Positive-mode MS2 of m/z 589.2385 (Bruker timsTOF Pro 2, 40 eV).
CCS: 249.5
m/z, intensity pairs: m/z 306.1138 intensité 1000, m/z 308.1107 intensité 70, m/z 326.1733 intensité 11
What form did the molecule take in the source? [2M+Na]+. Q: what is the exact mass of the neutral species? 283.1242. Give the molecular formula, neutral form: C14H21NO3S. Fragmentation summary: 306.1138 C14H21NNaO3S+.
